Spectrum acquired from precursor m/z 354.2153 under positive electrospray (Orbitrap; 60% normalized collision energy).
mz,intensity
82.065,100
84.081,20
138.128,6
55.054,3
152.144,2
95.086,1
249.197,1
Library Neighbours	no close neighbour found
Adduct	[M+Na]+
Neutral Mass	331.2260
Candidate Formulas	C19H29N3O2 (+0.3 ppm), C12H29N9S (-1.8 ppm), C16H30FN3O3 (-3.1 ppm); 8 CHNOPSFCl formulas within 5 ppm
Formula	C19H29N3O2
Diagnostic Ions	84.081 = tetrahydropyridinium (piperidine type)
Rdbe	7
Smiles	Cc1cc(C2CCCN2CC(=O)N2CCCC3CCCCC32)no1
